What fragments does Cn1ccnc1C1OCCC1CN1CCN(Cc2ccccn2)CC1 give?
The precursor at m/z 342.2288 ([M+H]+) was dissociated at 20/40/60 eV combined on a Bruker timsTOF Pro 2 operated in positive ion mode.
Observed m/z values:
#Peak m/z	height	ion
83.0604	5	C4H7N2+
92.0495	9	C6H6N+
97.0762	9	C5H9N2+
98.0841	36	C5H10N2+
106.0653	6	C7H8N+
118.0655	7	C8H8N+
133.0766	10	C8H9N2+
135.0922	8	C8H11N2+
147.0922	10	C9H11N2+
165.1028	23	C9H13N2O+
190.1345	26	C11H16N3+
342.2290	100	C19H28N5O+
